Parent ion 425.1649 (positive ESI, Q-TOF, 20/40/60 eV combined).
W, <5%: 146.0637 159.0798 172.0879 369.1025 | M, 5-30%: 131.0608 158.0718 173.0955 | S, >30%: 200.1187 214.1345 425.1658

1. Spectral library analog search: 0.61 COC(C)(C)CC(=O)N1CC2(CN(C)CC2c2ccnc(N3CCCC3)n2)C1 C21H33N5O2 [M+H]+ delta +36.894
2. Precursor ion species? [M+H]+
3. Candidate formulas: C17H28O12 (-1.1 ppm), C22H24N4O3S (+1.7 ppm), C20H26F5O2P (-3.4 ppm), C14H31F2N2O6PS (-7.6 ppm), C13H27ClF2N4O7 (+9.4 ppm); 189 CHNOPSFCl formulas within 10 ppm
4. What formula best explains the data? C22H24N4O3S
5. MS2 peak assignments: 214.1345 C13H16N3+; 200.1187 C12H14N3+; 158.0718 C9H8N3+
6. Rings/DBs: 13
7. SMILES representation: CC(C)(C)c1cc(NS(=O)(=O)c2ccc3c(c2)CCC(=O)N3)n(-c2ccccc2)n1
